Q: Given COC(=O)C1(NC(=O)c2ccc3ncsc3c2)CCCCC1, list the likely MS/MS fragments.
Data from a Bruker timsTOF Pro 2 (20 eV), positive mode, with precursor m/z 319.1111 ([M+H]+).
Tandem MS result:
162.0015 100 C8H4NOS+
259.0905 96 C14H15N2OS+
287.0853 16 C15H15N2O2S+
319.1114 8 C16H19N2O3S+
